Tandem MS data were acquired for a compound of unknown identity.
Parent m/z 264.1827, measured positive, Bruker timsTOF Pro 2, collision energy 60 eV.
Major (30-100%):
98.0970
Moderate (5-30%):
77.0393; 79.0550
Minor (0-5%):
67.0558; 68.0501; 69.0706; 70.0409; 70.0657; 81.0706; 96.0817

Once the [M+H]+ adduct is accounted for, M = 264.1827 - 1.0073 = 263.1754 Da.
For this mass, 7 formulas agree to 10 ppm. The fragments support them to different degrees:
C10H22FN5O2 -1.3 ppm, 100%
C13H21N5O +3.1 ppm, 100%
C11H26N3O2P -3.2 ppm, 86%
C10H25N5OS -9.7 ppm, 86%
Candidate C13H21N5O preferred (+3.1 ppm, RDBE 6); candidates such as C10H22FN5O2 achieve the same coverage only with more heteroatom kinds.
Annotated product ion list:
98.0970 C6H12N+, loss of C7H10N4O
81.0706 C6H9+, loss of C7H13N5O
79.0550 C6H7+, loss of C7H15N5O
77.0393 C6H5+, loss of C7H17N5O
70.0657 C4H8N+, loss of C9H14N4O
Give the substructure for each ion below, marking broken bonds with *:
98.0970 *CC1CCN(*)CC1
70.0657 *NC(C)C=C
Formula C13H21N5O - structure C=CC(C)NC(=O)N1CCC(Cn2cncn2)CC1.
